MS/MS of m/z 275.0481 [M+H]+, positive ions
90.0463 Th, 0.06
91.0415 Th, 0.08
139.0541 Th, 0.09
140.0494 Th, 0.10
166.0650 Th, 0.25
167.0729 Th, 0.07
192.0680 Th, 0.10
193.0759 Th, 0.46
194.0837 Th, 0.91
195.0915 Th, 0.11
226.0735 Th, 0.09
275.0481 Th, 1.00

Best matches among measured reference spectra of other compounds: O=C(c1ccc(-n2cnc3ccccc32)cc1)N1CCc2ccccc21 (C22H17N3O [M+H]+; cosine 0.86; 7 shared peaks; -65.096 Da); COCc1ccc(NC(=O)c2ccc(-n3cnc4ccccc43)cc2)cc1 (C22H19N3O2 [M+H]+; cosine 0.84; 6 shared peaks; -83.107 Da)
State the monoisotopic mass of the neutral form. 274.0412
Empirical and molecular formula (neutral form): C13H10N2O3S
Which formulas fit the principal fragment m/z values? 195.0915 C13H11N2+, 194.0837 C13H10N2+, 193.0759 C13H9N2+, 192.0680 C13H8N2+
What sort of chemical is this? Phenylbenzimidazoles
Please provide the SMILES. O=S(=O)(O)c1ccc2nc(-c3ccccc3)[nH]c2c1
Compound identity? Ensulizole
MS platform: Orbitrap ID-X, MSn scans merged into one pseudo-MS2
Which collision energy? stepped or merged NCE 20/40/60
